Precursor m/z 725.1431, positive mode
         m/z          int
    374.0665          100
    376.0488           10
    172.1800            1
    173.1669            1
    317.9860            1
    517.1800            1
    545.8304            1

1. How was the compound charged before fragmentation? [2M+Na]+
2. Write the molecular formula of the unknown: C19H14ClN3O2
3. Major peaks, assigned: 374.0665 C19H14ClN3NaO2+
4. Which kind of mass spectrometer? Bruker timsTOF Pro 2
5. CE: 20 eV
6. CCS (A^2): 259.4
